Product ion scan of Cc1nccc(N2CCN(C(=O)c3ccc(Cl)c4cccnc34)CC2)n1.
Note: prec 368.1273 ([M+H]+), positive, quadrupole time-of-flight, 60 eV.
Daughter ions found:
| mz | Relative (%) | Ion |
| :--- | :--- | :--- |
| 126.035 | 14 | C9H4N+ |
| 127.043 | 14 | C9H5N+ |
| 154.041 | 2 |  |
| 162.011 | 100 | C9H5ClN+ |
| 189.022 | 3 | C10H6ClN2+ |
| 190.006 | 75 | C10H5ClNO+ |
CCS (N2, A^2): 192.0
